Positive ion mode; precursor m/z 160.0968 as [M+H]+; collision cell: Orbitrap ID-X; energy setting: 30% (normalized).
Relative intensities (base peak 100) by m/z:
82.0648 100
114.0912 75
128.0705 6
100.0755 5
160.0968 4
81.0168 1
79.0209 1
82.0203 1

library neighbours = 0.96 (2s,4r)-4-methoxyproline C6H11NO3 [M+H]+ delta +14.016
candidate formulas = C7H13NO3 (-0.1 ppm)
formula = C7H13NO3
fragments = 128.0705 C6H10NO2+, 114.0912 C6H12NO+, 100.0755 C5H10NO+, 82.0648 C5H8N+
np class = Alkaloids; Ornithine alkaloids; Pyrrolidine alkaloids
groups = carboxylic acid; methoxy; tertiary amine; pyrrolidine
smiles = COC1CC(C(=O)O)N(C)C1
name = (2S,4S)-4-Methoxy-1-methylpyrrolidine-2-carboxylic acid
reported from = Petiveria alliacea
